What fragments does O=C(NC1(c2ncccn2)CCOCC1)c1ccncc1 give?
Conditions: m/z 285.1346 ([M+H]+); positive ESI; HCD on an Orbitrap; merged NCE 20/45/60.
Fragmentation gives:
strong (>30%): 285.1349 [C15H17N4O2+] 123.0550 [C6H7N2O+] 80.0492 [C5H6N+]
medium (5-30%): 133.0758 [C8H9N2+] 118.0523 [C7H6N2+] 95.0601 [C5H7N2+]
weak (<5%): 163.0865 [C9H11N2O+] 96.0441 [C5H6NO+]
